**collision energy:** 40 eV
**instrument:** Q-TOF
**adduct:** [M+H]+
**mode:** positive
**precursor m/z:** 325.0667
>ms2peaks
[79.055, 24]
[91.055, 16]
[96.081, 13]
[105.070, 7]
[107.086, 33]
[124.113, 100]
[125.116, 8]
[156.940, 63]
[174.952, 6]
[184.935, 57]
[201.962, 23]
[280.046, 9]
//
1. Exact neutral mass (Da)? 324.0586
2. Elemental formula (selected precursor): C13H18BrN4O+
3. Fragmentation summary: 184.935 C5H2BrN2O+, 156.940 C4H2BrN2+, 124.113 C8H14N+
4. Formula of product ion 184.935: C5H2BrN2O+
5. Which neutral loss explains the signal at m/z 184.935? C8H16N2
6. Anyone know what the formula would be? C13H17BrN4O
7. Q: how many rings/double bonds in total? 7
8. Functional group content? amide; primary amine; pyrimidine; aryl bromide
9. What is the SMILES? NC1CC12CCC(NC(=O)c1ncc(Br)cn1)CC2
